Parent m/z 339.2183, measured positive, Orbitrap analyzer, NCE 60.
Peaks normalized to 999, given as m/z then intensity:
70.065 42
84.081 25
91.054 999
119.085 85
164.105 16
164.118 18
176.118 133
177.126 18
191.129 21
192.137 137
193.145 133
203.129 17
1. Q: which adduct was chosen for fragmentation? [M+H]+
2. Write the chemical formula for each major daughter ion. 193.145 C10H17N4+, 192.137 C10H16N4+, 176.118 C10H14N3+, 119.085 C9H11+, 91.054 C7H7+, 70.065 C4H8N+
3. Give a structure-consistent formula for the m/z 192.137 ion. C10H16N4+
4. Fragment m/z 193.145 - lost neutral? C10H10O
5. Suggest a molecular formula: C20H26N4O
6. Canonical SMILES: CCC(C(=O)NCc1cc(C)nc(N2CCCC2)n1)c1ccccc1
